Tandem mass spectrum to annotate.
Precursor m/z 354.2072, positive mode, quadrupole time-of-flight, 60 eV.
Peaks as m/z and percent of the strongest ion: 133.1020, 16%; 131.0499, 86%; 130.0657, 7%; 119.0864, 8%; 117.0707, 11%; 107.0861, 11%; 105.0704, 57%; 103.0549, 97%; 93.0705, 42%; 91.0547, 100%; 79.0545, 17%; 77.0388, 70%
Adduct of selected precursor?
[M+H-H2O]+
Formula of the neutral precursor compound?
C22H29NO4
Structure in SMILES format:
COC(=O)c1ccc(CCNC(=O)CC23CC4CC(CC(O)(C4)C2)C3)cc1
